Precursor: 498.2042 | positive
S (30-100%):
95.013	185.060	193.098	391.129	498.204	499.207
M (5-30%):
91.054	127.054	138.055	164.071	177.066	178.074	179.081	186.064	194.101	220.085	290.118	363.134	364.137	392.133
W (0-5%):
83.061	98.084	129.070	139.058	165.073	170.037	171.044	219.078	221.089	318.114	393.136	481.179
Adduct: [M+H]+
Neutral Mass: 497.1951
Candidate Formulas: C25H34F2NO3PS (+0.8 ppm), C29H27N3O5 (+3.7 ppm), C26H31ClF3NO3 (+5.0 ppm), C19H31F3N5O5P (-9.2 ppm); 294 CHNOPSFCl formulas within 10 ppm
Formula: C29H27N3O5
Fragments: 391.129 C22H19N2O5+; 193.098 C10H13N2O2+; 185.060 C12H9O2+
Diagnostic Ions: 91.054 = benzyl/tropylium
Name: N-benzyl-3-{2-[4-(furan-2-carbonyl)piperazin-1-yl]-2-oxoethoxy}naphthalene-2-carboxamide
Smiles: c1ccccc1CNC(=O)c1cc2ccccc2cc1OCC(=O)N1CCN(C(=O)c2ccco2)CC1
Instrument: Bruker timsTOF Pro 2
Collision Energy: 20/40/60 eV combined
Ccs: 224.8
